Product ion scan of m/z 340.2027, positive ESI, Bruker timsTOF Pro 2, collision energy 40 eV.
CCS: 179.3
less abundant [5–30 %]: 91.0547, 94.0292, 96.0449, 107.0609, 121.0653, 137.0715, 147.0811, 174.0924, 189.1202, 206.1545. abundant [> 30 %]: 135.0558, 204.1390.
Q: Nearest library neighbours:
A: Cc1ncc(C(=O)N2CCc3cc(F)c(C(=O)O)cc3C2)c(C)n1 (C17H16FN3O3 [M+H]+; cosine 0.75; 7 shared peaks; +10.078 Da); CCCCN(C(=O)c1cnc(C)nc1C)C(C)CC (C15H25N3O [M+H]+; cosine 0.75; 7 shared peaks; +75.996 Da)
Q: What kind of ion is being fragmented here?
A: [M+H]+
Q: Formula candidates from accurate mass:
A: C11H27FN7O2P (+1.9 ppm), C20H25N3O2 (+2.2 ppm), C17H29ClF3N (+4.0 ppm), C13H30N3O5P (+9.2 ppm); 29 CHNOPSFCl formulas within 10 ppm
Q: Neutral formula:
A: C20H25N3O2
Q: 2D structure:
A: COc1ccccc1C1CCC(C)CN1C(=O)c1cnc(C)nc1C
